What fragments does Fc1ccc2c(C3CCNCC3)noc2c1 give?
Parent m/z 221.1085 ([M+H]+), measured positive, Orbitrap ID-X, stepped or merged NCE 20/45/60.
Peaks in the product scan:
42.034 = 0.02 / 55.054 = 0.06 / 56.049 = 0.10 / 67.054 = 0.04 / 80.049 = 0.03 / 82.065 = 0.07 / 84.080 = 0.09 / 93.057 = 0.02 / 94.065 = 0.20 / 95.073 = 0.26 / 96.080 = 0.02 / 98.040 = 0.03 / 178.066 = 0.05 / 219.093 = 0.03 / 221.108 = 1.00
